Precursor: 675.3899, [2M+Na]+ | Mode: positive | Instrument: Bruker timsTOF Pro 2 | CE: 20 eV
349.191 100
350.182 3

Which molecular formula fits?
C17H27FN2O3
double_bond_equivalents:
5
